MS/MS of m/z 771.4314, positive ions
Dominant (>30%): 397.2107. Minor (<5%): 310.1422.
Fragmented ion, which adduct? [2M+Na]+
MolecularFormula: C21H30N2O4
Major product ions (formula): 397.2107 C21H30N2NaO4+
Give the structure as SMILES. C1COCCN1C(=O)C(Cc1ccccc1)NC(=O)C(O)C1CCCCC1
Which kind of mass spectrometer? Bruker timsTOF Pro 2
CE: stepped 20/40/60 eV
CCS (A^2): 281.4
